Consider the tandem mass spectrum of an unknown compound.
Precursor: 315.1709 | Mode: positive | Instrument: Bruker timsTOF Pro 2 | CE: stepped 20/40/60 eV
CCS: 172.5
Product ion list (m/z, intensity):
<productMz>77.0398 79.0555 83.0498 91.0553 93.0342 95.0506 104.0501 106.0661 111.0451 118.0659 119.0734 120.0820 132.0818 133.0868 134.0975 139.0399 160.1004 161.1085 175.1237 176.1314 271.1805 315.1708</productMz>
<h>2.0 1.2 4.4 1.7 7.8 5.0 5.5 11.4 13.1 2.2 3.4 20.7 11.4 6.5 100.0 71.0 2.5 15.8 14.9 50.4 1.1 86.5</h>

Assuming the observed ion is [M+H]+, M is 315.1709 - 1.0073 = 314.1636 Da.
Searched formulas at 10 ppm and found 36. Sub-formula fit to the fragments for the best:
C15H23FN2O4 -1.8 ppm, 100%
C18H22N2O3 +1.8 ppm, 100%
C12H23N6O2P +5.1 ppm, 98%
C15H26N2O3S -8.9 ppm, 100%
Rather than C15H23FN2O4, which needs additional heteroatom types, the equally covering C18H22N2O3 is selected (+1.8 ppm, RDBE 9).
Observed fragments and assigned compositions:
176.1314 C11H16N2+, loss of C7H7O3
161.1085 C10H13N2+, loss of C8H10O3
139.0399 C7H7O3+, loss of C11H16N2
134.0975 C9H12N+, loss of C9H11NO3
120.0820 C8H10N+, loss of C10H13NO3
Substructures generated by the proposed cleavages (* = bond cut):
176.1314 *N1CCN(c2ccccc2)C(C)C1
161.1085 *C1CN(*)CCN1c1ccccc1
139.0399 *Cc1cc(C)c(C(=O)O)o1
The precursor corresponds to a C18H22N2O3 species with structure Cc1cc(CN2CCN(c3ccccc3)C(C)C2)oc1C(=O)O.
